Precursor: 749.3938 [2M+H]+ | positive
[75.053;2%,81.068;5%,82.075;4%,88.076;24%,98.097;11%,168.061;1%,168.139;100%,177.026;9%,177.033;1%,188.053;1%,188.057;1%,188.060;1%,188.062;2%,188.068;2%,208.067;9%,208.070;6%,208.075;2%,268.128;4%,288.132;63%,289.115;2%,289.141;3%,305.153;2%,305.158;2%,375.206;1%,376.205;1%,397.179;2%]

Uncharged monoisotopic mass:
374.1930
Which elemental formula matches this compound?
C17H25F3N4O2
Major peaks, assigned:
288.132 C13H17F3N3O+, 208.067 C10H8F2N3+, 168.139 C10H18NO+, 98.097 C6H12N+, 88.076 C4H10NO+, 81.068 C6H9+
What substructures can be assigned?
amide, pyrazole, trifluoromethyl
Top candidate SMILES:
CCCC(=O)NC1CCC(N(C)C(=O)c2cnn(C)c2C(F)(F)F)CC1
MS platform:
Bruker timsTOF Pro 2
CE:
60 eV
CCS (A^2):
271.1
